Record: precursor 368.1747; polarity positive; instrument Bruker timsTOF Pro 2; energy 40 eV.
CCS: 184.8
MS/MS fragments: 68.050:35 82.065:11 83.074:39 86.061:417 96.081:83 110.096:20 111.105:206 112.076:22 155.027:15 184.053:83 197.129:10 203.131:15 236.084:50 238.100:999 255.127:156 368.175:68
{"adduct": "[M+H]+", "formula": "C18H26ClN3O3", "smiles": "O=C(NC1CCN(CCOc2ccc(Cl)cc2)CC1)C1CC(O)CN1"}
